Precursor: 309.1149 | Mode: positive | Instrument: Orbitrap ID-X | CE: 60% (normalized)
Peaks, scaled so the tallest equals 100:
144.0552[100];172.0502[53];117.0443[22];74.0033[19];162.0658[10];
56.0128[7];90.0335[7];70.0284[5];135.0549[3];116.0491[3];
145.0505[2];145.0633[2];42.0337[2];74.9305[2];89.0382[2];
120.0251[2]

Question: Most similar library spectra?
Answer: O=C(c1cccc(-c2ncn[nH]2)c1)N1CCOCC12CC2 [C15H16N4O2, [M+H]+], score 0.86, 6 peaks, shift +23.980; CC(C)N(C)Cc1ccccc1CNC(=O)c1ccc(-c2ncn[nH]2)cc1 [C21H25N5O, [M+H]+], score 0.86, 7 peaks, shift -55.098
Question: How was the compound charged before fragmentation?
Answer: [M+H]+
Question: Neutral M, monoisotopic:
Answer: 308.1085
Question: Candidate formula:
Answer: C14H14F2N4O2
Question: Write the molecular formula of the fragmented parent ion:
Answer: C14H15F2N4O2+
Question: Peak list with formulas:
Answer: 172.0502 C9H6N3O+, 144.0552 C8H6N3+, 90.0335 C6H4N+, 70.0284 C3H4NO+, 56.0128 C2H2NO+
Question: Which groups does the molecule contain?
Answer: amide; benzene ring; morpholine
Question: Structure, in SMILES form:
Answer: O=C(c1ccc(-c2ncn[nH]2)cc1)N1CCOC(C(F)F)C1
